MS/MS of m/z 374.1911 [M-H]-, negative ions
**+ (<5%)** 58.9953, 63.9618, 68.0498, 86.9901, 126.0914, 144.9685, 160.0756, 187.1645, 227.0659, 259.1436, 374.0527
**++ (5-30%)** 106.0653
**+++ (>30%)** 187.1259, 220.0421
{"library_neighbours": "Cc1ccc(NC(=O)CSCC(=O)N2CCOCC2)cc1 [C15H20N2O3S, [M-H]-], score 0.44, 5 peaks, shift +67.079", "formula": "C20H29N3O2S", "name": "2-[3-butyl-2-(butylimino)-4-oxo-1,3-thiazolidin-5-yl]-N-(3-methylphenyl)acetamide", "smiles": "CCCCN=C1SC(CC(=O)Nc2cccc(C)c2)C(=O)N1CCCC", "instrument": "Orbitrap ID-X", "collision_energy": "merged NCE 15/20/60"}
